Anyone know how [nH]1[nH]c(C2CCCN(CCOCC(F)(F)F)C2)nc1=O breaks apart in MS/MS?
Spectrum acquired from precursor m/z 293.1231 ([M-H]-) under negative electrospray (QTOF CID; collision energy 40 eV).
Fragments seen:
68.9970: 100 | 78.9971: 7 | 78.9997: 9 | 99.0063: 74 | 110.0379: 10 | 193.1100: 78 | 273.1150: 7 | 293.1212: 4
